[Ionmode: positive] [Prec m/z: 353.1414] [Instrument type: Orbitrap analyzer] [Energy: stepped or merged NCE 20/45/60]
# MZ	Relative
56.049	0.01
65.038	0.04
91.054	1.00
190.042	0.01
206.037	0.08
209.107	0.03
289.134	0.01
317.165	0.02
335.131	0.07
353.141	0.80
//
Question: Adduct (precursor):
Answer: [M+H]+
Question: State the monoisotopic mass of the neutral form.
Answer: 352.1342
Question: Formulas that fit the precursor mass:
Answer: C21H21ClN2O (-0.3 ppm), C11H19ClF2N8O (+0.8 ppm), C18H24O5S (-0.9 ppm), C19H25FOS2 (+2.9 ppm); 41 CHNOPSFCl formulas within 5 ppm
Question: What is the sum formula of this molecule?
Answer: C21H21ClN2O
Question: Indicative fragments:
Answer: 91.054 = benzyl/tropylium
Question: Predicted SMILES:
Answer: c1ccc(CN2CCC(O)(c3cc4ccccc4nc3Cl)CC2)cc1
